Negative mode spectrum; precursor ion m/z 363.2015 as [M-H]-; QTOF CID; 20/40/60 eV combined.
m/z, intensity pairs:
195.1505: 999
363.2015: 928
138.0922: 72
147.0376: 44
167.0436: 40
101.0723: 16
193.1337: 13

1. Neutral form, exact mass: 364.2086
2. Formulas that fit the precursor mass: C16H27F3N4O2 (+0.5 ppm), C14H24N10O2 (+1.1 ppm), C14H32N6OS2 (+2.4 ppm), C15H33N4O2PS (+7.1 ppm); 36 CHNOPSFCl formulas within 10 ppm
3. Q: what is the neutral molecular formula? C16H27F3N4O2
4. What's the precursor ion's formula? C16H26F3N4O2-
5. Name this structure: 1-acetyl-N-(4-amino-1,1,1-trifluorobutan-2-yl)-1,4-diazaspiro[5.5]undecane-4-carboxamide
6. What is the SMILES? CC(=O)N1CCN(C(=O)NC(CCN)C(F)(F)F)CC12CCCCC2
